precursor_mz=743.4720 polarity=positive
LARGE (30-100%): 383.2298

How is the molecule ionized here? [2M+Na]+. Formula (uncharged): C21H32N2O3. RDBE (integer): 7. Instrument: Bruker timsTOF Pro 2. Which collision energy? 40 eV. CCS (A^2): 279.8.
